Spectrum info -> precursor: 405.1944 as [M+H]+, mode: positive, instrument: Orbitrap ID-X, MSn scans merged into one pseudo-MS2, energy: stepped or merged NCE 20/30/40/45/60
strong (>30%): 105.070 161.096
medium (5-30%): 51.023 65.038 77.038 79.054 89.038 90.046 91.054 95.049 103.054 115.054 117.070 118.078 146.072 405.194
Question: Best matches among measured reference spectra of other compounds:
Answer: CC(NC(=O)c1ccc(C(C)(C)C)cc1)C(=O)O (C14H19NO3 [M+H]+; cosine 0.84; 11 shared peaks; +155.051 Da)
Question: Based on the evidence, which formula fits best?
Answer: C20H28N4O3S
Question: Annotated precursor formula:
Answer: C20H29N4O3S+
Question: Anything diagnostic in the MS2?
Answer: 77.038 = phenyl
Question: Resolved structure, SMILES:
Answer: Cn1cc(S(=O)(=O)N2CCCN(C(=O)c3ccc(C(C)(C)C)cc3)CC2)cn1
